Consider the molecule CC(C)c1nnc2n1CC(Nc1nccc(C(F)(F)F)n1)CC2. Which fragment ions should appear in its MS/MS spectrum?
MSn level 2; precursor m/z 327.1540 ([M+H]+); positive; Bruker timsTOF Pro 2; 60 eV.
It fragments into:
102.0159[16]
122.0723[29] <C6H8N3+>
129.0267[23] <C5H3F2N2+>
138.1033[14] <C7H12N3+>
144.0377[16] <C5H4F2N3+>
147.0175[45] <C5H2F3N2+>
148.0878[100] <C8H10N3+>
156.0378[23] <C6H4F2N3+>
164.1192[28] <C9H14N3+>
176.0441[45] <C6H5F3N3+>
182.0531[42] <C8H6F2N3+>
202.0597[67] <C8H7F3N3+>
Ion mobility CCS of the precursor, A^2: 169.7
